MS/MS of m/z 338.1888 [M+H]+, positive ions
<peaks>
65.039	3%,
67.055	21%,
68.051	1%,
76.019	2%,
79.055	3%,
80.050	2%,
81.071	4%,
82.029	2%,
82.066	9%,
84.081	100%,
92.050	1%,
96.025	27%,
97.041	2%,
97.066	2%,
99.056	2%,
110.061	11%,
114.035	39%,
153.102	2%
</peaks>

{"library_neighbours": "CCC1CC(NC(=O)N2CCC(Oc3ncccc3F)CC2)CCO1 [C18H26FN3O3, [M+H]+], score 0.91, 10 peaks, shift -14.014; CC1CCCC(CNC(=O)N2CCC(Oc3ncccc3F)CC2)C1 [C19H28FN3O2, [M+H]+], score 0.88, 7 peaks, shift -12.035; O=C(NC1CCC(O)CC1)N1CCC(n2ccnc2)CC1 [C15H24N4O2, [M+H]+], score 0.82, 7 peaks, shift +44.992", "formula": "C17H24FN3O3", "precursor_ion": "C17H25FN3O3+", "fragments": "114.035 C5H5FNO+; 96.025 C5H3FN+; 84.081 C5H10N+; 82.066 C5H8N+; 81.071 C6H9+; 67.055 C5H7+", "diagnostic_ions": "84.081 = tetrahydropyridinium (piperidine type)", "smiles": "CC1(C)COCC1NC(=O)N1CCC(Oc2ncccc2F)CC1", "instrument": "Bruker timsTOF Pro 2", "collision_energy": "60 eV", "ccs": "180.9"}
